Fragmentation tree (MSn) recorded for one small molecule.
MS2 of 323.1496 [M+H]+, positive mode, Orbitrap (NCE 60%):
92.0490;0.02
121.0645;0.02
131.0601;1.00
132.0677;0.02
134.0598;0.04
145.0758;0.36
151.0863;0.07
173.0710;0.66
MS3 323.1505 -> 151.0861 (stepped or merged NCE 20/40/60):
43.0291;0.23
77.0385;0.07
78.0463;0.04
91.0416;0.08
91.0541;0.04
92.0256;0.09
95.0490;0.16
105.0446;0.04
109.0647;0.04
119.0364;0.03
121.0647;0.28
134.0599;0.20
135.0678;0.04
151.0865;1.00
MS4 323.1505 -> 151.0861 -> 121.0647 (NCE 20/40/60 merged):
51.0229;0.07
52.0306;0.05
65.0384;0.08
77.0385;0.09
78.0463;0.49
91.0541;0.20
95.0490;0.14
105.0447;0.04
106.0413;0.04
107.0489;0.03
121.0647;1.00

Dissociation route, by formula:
C18H19N4O2+ -(C10H8N2O)-> C8H11N2O+ -(H2N2)-> C8H9O+
{"formula": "C18H18N4O2", "smiles": "COc1ccc(C=NNC(=O)CCc2nc3ccccc3[nH]2)cc1"}
